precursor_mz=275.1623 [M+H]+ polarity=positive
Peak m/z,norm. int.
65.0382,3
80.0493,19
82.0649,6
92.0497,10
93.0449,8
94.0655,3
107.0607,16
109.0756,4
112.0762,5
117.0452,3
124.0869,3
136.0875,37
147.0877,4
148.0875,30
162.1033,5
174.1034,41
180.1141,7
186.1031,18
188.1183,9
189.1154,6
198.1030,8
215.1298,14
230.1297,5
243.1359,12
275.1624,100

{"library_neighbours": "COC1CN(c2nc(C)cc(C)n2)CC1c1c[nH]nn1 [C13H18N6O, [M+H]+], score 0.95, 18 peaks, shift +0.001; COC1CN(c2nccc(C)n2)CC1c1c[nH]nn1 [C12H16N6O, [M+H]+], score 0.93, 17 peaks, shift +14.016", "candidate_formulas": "C10H19FN6O2 (-1.2 ppm), C15H21F3O (+2.1 ppm), C13H18N6O (+3.0 ppm); 14 CHNOPSFCl formulas within 10 ppm", "formula": "C13H18N6O", "name": "2-[(3S,4S)-3-methoxy-4-(1H-1,2,3-triazol-4-yl)pyrrolidin-1-yl]-4,5-dimethylpyrimidine", "smiles": "COC1CN(c2ncc(C)c(C)n2)CC1c1c[nH]nn1", "instrument": "Bruker timsTOF Pro 2", "collision_energy": "stepped 20/40/60 eV", "ccs": "165.0"}
